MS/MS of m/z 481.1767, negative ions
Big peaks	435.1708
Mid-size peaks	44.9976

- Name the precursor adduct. [M+HCOO]-
- Neutral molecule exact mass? 436.1780
- Formula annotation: C20H28N4O5S
- Can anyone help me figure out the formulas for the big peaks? 435.1708 C20H27N4O5S-
- Any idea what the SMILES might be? C1CN(S(=O)(=O)c2cn(C(C)C)cn2)CCC1C(=O)Nc1cc(OC)cc(OC)c1
- Name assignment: N-(3,5-DIMETHOXYPHENYL)-1-{[1-(PROPAN-2-YL)-1H-IMIDAZOL-4-YL]SULFONYL}PIPERIDINE-4-CARBOXAMIDE
- Instrument: Orbitrap ID-X
- Energy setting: NCE 15
